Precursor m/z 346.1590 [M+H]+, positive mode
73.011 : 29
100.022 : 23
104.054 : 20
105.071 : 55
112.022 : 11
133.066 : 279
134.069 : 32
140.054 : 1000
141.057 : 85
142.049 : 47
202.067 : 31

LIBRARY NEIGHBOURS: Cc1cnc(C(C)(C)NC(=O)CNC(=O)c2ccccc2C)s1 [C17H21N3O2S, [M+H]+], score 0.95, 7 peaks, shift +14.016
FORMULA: C18H23N3O2S
FRAGMENTS: 140.054 C7H10NS+, 133.066 C9H9O+, 105.071 C8H9+
GROUPS: amide; benzene ring; thiazole
SMILES: Cc1cc(C)cc(C(=O)NCC(=O)NC(C)(C)c2nc(C)cs2)c1
INSTRUMENT: Bruker timsTOF Pro 2
COLLISION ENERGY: 40 eV
CCS: 184.3
